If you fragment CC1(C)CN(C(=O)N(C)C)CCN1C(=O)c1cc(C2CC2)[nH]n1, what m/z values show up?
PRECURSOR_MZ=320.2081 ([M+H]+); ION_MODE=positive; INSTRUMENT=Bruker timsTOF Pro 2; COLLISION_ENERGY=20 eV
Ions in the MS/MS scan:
135.056 | 9 <C7H7N2O+>; 143.119 | 2 <C7H15N2O+>; 178.098 | 14 <C9H12N3O+>; 231.161 | 100 <C13H19N4+>; 275.151 | 17 <C14H19N4O2+>; 320.209 | 23 <C16H26N5O2+>
